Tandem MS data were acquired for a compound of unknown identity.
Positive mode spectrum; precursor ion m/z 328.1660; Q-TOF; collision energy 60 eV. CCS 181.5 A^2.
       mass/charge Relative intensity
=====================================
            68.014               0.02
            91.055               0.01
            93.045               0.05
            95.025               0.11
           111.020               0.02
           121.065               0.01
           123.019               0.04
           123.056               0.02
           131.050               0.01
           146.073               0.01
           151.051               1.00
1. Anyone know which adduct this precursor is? [M+H]+
2. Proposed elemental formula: C18H21N3O3
3. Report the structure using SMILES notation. c1c(C(=O)N2CCC(c3ccc(OC)cc3)C2)nn2c1OCCC2
